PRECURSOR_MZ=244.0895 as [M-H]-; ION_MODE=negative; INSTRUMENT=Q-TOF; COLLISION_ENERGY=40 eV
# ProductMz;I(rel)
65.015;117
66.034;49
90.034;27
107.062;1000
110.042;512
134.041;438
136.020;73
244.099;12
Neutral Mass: 245.0964
Formula: C13H12FN3O
Fragments: 136.020 C7H3FNO-; 110.042 C6H5FN-; 107.062 C6H7N2-
Smiles: N(C(=O)c1cc(C2CC2)[nH]n1)c1cccc(F)c1
